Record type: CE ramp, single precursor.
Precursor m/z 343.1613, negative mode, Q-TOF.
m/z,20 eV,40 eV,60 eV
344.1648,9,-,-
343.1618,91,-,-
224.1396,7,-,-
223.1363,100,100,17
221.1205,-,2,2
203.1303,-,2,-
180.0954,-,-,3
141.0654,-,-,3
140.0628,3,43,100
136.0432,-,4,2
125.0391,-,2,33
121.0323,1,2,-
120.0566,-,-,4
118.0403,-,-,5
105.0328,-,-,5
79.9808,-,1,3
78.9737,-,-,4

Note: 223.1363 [C11H16FN4-] is the top peak at low CE, replaced by 140.0628 [C6H7FN3-] once the energy is high.
Adduct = [M-H]-
Fragments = 223.1363 C11H16FN4-; 140.0628 C6H7FN3-
Formula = C15H25FN4O2S
Smiles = CCCCS(=O)(=O)N1CCC(CNc2ncnc(CC)c2F)C1
